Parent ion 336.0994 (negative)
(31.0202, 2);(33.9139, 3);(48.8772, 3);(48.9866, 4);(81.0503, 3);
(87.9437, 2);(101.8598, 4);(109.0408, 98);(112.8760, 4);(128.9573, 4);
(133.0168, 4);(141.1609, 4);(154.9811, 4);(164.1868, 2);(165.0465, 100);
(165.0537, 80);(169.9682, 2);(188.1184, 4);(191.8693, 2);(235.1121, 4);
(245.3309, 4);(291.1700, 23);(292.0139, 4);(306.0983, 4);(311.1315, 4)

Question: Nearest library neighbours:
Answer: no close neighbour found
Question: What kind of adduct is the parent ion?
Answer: [M-H]-
Question: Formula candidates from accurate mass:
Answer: C17H20ClNO4 (-4.2 ppm), C10H20Cl2F3N5 (+5.6 ppm), C13H21F2N3OS2 (-8.1 ppm); 69 CHNOPSFCl formulas within 10 ppm
Question: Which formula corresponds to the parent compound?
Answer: C17H20ClNO4
Question: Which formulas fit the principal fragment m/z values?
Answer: 306.0983 C17H19ClO3-; 165.0537 C9H9O3-; 165.0465 C10H10Cl-
Question: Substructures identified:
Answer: carboxylic acid; amide; benzene ring; morpholine; aryl chloride
Question: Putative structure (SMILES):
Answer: O=C(O)CC1CN(C(=O)C2(c3cccc(Cl)c3)CCC2)CCO1
Question: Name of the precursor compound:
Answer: 2-{4-[1-(3-chlorophenyl)cyclobutanecarbonyl]morpholin-2-yl}acetic acid
Question: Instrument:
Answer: Bruker timsTOF Pro 2
Question: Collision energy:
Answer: 40 eV
Question: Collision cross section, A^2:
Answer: 187.5
